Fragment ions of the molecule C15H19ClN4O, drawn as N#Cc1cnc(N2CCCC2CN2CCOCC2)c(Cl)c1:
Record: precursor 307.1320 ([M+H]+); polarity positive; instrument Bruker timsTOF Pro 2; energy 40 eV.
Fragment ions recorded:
over 30%: 166.017 [C7H5ClN3+] 220.064 [C11H11ClN3+] | 5 to 30%: 136.990 [C6H2ClN2+] 178.017 [C8H5ClN3+] 192.033 [C9H7ClN3+] | up to 5%: 154.017 [C6H5ClN3+] 164.001 [C7H3ClN3+]
Collision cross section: 171.9
